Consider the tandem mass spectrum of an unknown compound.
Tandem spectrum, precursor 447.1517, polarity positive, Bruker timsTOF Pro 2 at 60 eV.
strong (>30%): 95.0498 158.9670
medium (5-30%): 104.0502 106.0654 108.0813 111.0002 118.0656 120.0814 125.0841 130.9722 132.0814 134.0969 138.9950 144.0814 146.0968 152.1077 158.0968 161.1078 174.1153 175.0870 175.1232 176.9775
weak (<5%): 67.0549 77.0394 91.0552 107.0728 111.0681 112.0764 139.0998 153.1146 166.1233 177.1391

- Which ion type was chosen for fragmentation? [M+H]+
- Give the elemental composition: C23H27ClN2O3S
- Assigned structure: O=C(N1CCCN(c2ccccc2)CC1)C1(S(=O)(=O)c2ccc(Cl)cc2)CCCC1
- What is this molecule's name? 1-[1-(4-chlorobenzenesulfonyl)cyclopentanecarbonyl]-4-phenyl-1,4-diazepane
